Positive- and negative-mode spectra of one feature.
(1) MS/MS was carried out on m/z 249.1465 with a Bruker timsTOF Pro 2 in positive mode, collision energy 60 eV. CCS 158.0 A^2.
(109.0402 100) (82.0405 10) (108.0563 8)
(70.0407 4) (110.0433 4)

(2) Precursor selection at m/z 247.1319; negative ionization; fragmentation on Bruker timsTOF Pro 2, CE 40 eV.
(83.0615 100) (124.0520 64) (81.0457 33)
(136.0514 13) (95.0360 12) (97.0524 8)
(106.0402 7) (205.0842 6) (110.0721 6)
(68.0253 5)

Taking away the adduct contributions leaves 248.1392 from 249.1465 as [M+H]+; 248.1392 from 247.1319 as [M-H]-.
Q: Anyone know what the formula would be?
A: C11H16N6O
Q: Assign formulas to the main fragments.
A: from the [M-H]- precursor, 136.0514 C6H6N3O-, 124.0520 C5H6N3O-, 95.0360 C3H3N4-, 83.0615 C4H7N2-, 81.0457 C4H5N2-
Q: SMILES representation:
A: Cc1cc(C(=O)NCc2ncnn2C(C)C)[nH]n1
Q: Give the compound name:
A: 3-methyl-N-{[1-(propan-2-yl)-1H-1,2,4-triazol-5-yl]methyl}-1H-pyrazole-5-carboxamide
